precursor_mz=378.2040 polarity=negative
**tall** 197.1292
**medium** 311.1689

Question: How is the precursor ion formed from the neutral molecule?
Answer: [M+HCOO]-
Question: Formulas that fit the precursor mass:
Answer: C11H27N9OS (-0.4 ppm), C18H27N3O3 (+1.7 ppm), C11H24FN9O2 (+6.3 ppm), C18H30ClF2N (+6.9 ppm); 18 CHNOPSFCl formulas within 10 ppm
Question: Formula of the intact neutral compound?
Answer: C18H27N3O3
Question: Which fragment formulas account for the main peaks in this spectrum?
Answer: 197.1292 C10H17N2O2-
Question: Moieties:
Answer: amide, lactam, methoxy, tertiary amine, benzene ring
Question: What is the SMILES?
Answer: CCN(CC)CCNC(=O)C1CC(=O)N(c2ccc(OC)cc2)C1
Question: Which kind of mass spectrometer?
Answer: Bruker timsTOF Pro 2
Question: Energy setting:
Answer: 20 eV
Question: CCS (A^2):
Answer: 200.0
